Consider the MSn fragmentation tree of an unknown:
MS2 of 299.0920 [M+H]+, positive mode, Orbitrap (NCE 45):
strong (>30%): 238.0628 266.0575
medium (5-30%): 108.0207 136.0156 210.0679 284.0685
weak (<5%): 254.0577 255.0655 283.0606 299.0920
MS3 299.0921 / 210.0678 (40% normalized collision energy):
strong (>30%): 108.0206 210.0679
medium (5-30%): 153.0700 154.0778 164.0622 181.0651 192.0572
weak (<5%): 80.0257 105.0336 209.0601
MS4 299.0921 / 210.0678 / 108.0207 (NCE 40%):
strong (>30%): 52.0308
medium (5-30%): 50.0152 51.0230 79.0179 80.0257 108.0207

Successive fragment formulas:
C17H15O5+, minus C3H5O3 gives C14H10O2+
Neutral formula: C17H14O5
Assigned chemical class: Flavonoids / O-methylated flavonoids
Classify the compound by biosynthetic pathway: Shikimates and Phenylpropanoids; Flavonoids
Output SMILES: Oc1c(OC)c(OC)cc2oc(-c3ccccc3)cc(=O)c12
Molecule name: Mosloflavone
Where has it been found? Muntingia calabura, Mosla soochowensis, Mosla soochouensis and others
